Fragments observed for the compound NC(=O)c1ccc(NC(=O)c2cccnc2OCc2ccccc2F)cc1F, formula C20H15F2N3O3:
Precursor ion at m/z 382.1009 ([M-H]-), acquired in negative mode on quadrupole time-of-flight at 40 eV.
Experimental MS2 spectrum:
75.025 ... 5
92.014 ... 8 <C5H2NO->
95.031 ... 20 <C6H4F->
106.029 ... 4 <C6H4NO->
110.042 ... 32 <C6H5FN->
153.047 ... 100 <C7H6FN2O->
159.019 ... 6 <C8H3N2O2->
201.046 ... 5
244.052 ... 4
272.049 ... 65 <C13H7FN3O3->
Collision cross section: 191.3
